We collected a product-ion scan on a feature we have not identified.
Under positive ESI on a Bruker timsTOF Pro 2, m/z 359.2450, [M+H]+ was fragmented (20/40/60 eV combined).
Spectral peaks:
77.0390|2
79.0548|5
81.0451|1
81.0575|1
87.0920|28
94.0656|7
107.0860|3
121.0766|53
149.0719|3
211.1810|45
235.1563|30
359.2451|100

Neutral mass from [M+H]+: 359.2450 - 1.0073 = 358.2377 Da.
Accurate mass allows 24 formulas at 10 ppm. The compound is C20H30N4O2 (+2.4 ppm, 8 rings plus double bonds).
Taking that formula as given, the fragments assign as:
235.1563 C12H19N4O+, loss of C8H12O
211.1810 C12H23N2O+, loss of C8H8N2O
149.0719 C8H9N2O+, loss of C12H22N2O
121.0766 C7H9N2+, loss of C13H22N2O2
94.0656 C6H8N+, loss of C14H23N3O2
87.0920 C4H11N2+, loss of C16H20N2O2
79.0548 C6H7+, loss of C14H24N4O2
Identity: 3-cyclopentyl-1-[4-(4,5,6,7-tetrahydro-1H-indazole-5-carbonyl)piperazin-1-yl]propan-1-one, C20H30N4O2, structure O=C(CCC1CCCC1)N1CCN(C(=O)C2CCc3[nH]ncc3C2)CC1.
